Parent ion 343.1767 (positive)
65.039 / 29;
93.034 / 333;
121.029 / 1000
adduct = [M+H]+
neutral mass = 342.1692
formula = C18H22N4O3
name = 5-[(2S,4R)-1-[4-(cyclopropylmethoxy)benzoyl]-4-methoxypyrrolidin-2-yl]-1H-1,2,4-triazole
smiles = COC1CC(c2ncn[nH]2)N(C(=O)c2ccc(OCC3CC3)cc2)C1
instrument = Bruker timsTOF Pro 2
collision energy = 60 eV
ccs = 188.0
